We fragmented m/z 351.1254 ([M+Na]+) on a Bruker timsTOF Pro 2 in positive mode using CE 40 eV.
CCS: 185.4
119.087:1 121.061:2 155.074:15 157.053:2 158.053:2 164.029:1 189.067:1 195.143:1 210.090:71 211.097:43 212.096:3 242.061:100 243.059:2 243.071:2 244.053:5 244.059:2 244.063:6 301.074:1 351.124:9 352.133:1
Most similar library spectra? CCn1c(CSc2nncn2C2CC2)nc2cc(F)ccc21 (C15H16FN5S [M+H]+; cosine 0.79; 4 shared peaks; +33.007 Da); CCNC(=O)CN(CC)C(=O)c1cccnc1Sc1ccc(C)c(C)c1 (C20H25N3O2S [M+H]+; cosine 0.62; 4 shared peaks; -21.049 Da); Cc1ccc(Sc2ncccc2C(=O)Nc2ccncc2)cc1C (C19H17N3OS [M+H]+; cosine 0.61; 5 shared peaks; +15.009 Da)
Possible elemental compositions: C11H19F3N4O4 (+1.0 ppm), C17H20N4OS (+1.2 ppm), C8H19F2N8O2P (+7.7 ppm); 51 CHNOPSFCl formulas within 10 ppm
What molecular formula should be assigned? C17H20N4OS
Substructure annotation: lactam, thioether, benzene ring
Candidate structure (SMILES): Cc1ccc(N2CCCC(Sc3nncn3C3CC3)C2=O)cc1
